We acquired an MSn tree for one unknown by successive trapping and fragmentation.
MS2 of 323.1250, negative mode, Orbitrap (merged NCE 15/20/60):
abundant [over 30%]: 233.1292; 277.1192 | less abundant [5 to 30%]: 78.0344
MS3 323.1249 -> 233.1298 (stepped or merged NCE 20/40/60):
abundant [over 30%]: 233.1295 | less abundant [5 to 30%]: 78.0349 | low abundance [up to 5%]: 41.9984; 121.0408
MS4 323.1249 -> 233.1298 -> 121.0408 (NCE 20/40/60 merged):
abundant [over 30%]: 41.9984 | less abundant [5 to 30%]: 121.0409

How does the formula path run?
C15H19N2O6- -(C2H2O4)-> C13H17N2O2- -(C7H12O)-> C6H5N2O-
1. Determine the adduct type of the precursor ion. [M+HCOO]-
2. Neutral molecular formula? C14H18N2O4
3. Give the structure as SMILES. n1c(C(=O)O)cccc1C(=O)NC1CCOC(C)(C)C1
